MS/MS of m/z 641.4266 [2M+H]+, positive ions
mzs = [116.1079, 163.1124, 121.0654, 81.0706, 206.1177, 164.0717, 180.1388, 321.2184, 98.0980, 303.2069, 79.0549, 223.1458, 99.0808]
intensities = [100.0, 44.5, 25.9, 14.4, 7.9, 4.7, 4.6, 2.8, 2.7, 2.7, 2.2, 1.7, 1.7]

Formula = C18H28N2O3
Precursor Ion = C36H57N4O6+
Rdbe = 6
Groups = alcohol, urea, benzene ring
Smiles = CC(C)Oc1ccc(CCNC(=O)NC2CCC(CO)C2)cc1
Instrument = Bruker timsTOF Pro 2
Collision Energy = 60 eV
Ccs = 259.9
